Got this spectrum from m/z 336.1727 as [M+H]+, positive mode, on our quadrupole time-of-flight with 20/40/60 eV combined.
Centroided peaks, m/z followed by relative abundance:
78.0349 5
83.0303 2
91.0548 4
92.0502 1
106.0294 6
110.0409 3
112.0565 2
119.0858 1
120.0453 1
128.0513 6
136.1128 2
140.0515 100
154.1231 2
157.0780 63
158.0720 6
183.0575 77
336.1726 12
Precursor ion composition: C17H23FN3O3+. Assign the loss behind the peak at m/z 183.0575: C9H15NO. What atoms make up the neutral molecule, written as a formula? C17H22FN3O3. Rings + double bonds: 8. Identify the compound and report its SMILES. COc1ccnc(CNC(=O)NCC23CC2COC32CCC2)c1F.
